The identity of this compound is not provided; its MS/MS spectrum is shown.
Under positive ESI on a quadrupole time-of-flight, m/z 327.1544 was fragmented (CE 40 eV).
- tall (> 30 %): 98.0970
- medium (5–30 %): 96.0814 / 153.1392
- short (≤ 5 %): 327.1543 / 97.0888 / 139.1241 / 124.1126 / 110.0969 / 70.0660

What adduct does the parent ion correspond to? [M+H]+
State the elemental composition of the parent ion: C16H24FN2O2S+
Neutral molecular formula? C16H23FN2O2S
Identify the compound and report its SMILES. Cc1cc(F)ccc1S(=O)(=O)N1CC2CCCCN2CC1C
